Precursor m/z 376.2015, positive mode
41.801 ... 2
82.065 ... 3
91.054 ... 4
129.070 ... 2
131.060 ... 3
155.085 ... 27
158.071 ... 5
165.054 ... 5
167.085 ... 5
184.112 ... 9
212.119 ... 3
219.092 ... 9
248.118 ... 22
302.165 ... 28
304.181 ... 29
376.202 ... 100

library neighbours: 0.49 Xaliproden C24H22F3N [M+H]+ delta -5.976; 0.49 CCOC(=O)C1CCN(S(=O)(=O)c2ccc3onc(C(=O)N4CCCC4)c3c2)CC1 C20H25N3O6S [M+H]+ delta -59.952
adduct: [M+H]+
candidate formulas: C15H29N5O4S (+0.5 ppm), C23H25N3O2 (-1.2 ppm), C14H31ClFN3O5 (+1.6 ppm), C16H30F4NO2P (-2.1 ppm), C18H25F4N3O (+2.3 ppm); 26 CHNOPSFCl formulas within 5 ppm
formula: C23H25N3O2
rdbe: 13
smiles: C1CC(Cc2ccccc2)CCN1c1nc(C(=O)OCC)nc2ccccc12
name: ethyl 4-(4-benzylpiperidin-1-yl)quinazoline-2-carboxylate
instrument: Orbitrap ID-X
collision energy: stepped or merged NCE 20/45/60
